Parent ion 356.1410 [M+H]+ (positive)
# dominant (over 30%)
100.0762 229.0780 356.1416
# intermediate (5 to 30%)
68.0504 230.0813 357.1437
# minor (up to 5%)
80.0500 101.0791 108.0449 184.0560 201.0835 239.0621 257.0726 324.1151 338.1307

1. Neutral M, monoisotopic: 355.1332
2. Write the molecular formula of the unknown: C19H18FN3O3
3. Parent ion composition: C19H19FN3O3+
4. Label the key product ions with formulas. 324.1151 C18H15FN3O2+, 229.0780 C13H10FN2O+, 100.0762 C5H10NO+, 80.0500 C5H6N+, 68.0504 C4H6N+
5. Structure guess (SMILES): COC1CNC(C(=O)Nc2ccc3nc(-c4ccc(F)cc4)oc3c2)C1
6. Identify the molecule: (2R,4S)-N-[2-(4-fluorophenyl)-1,3-benzoxazol-6-yl]-4-methoxypyrrolidine-2-carboxamide
7. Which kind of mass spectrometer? Bruker timsTOF Pro 2
8. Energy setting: stepped 20/40/60 eV
9. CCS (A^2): 188.1
